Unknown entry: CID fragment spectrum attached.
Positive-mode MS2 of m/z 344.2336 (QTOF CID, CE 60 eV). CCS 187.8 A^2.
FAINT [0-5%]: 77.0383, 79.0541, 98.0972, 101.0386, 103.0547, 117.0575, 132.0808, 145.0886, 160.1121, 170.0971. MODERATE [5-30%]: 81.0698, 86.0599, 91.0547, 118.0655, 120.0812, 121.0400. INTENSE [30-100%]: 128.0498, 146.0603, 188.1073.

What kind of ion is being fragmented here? [M+H]+. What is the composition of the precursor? C20H30N3O2+. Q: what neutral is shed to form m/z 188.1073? C8H16N2O. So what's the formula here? C20H29N3O2. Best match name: N-(4-{[4-(2,3-dihydro-1H-indol-1-yl)-4-oxobutyl]amino}cyclohexyl)acetamide. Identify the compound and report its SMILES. CC(=O)NC1CCC(NCCCC(=O)N2CCc3ccccc32)CC1.
